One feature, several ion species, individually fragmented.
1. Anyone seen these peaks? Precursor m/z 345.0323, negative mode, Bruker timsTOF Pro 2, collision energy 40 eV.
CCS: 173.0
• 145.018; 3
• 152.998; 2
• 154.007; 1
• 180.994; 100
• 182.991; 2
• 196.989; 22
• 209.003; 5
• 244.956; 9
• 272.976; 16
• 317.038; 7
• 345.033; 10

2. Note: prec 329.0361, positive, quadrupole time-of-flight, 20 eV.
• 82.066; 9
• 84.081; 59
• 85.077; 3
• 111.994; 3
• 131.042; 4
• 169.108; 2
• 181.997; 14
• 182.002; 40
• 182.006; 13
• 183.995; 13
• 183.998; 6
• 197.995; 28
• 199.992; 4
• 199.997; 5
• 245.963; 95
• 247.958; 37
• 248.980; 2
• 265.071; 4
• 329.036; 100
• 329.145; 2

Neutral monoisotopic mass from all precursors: 346.0396 from 345.0323 as [M-H]-, 346.0394 from 329.0361 as [M+H-H2O]+.
Give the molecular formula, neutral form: C13H15ClN2O5S. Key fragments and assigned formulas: from the [M+H-H2O]+ precursor, 245.963 C8H5ClNO4S+; 182.002 C8H5ClNO2+; 131.042 C5H9NOS+; 84.081 C5H10N+; 82.066 C5H8N+. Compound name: 6-chloro-7-{[2-(hydroxymethyl)-2-methylazetidin-1-yl]sulfonyl}-3,4-dihydro-2H-1,4-benzoxazin-3-one. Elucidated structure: c1c(Cl)c(S(=O)(=O)N2CCC2(C)CO)cc2c1NC(=O)CO2.
